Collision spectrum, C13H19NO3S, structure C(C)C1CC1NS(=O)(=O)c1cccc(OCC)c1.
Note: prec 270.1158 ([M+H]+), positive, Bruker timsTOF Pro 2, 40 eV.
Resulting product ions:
strong (>30%): 121.066 94.042 91.055 84.082 77.040
medium (5-30%): 141.001 113.007 103.055 95.050 93.034 92.026
Collision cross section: 163.4
